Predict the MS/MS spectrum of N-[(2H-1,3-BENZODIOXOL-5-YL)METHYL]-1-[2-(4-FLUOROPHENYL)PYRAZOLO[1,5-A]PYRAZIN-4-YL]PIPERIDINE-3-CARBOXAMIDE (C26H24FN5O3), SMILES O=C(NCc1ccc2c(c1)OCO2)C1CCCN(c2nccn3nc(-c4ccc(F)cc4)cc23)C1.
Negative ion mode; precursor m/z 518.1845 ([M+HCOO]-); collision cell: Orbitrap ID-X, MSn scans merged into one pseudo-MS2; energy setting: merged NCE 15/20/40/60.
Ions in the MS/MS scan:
44.9976:67[CHO2-] 93.0346:4[C6H5O-] 120.0455:4[C7H6NO-] 121.0294:5[C7H5O2-] 148.0402:7[C8H6NO2-] 186.0472:5 226.0785:15[C13H9FN3-] 227.0736:68[C12H8FN4-] 232.0976:64[C13H14NO3-] 253.0891:32[C14H10FN4-] 295.1361:100[C17H16FN4-] 472.1792:64[C26H23FN5O3-]
